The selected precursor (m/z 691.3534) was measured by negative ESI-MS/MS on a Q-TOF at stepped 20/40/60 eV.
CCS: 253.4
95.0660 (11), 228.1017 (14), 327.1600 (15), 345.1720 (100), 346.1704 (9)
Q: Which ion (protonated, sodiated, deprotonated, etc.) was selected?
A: [2M-H]-
Q: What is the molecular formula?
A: C21H22N4O
Q: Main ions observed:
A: 345.1720 C21H21N4O-, 327.1600 C21H19N4-
Q: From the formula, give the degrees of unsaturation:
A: 13
Q: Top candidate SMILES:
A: Cc1[nH]nc(C(=O)Nc2ccccc2N2CCc3ccccc3C2)c1C
Q: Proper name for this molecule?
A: 4,5-dimethyl-N-[2-(1,2,3,4-tetrahydroisoquinolin-2-yl)phenyl]-1H-pyrazole-3-carboxamide
